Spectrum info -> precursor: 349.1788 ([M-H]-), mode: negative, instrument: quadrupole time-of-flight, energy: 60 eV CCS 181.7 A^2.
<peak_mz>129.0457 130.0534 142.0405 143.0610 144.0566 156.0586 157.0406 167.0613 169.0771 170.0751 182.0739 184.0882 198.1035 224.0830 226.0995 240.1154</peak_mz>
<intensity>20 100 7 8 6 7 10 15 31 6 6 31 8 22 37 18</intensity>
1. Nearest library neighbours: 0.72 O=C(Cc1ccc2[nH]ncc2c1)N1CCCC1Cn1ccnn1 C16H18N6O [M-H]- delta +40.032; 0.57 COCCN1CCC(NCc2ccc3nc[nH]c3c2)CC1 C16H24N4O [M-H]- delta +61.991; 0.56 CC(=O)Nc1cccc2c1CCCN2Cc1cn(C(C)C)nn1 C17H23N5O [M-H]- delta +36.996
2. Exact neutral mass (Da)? 350.1855
3. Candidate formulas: C19H22N6O (+1.6 ppm), C18H35ClS2 (-2.3 ppm), C11H26F4N6S (-4.3 ppm), C10H25F3N6O4 (-8.2 ppm); 43 CHNOPSFCl formulas within 10 ppm
4. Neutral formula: C19H22N6O
5. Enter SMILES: C1CC1c1cn(CC2CCCN2C(=O)Cc2ccc3[nH]ncc3c2)nn1
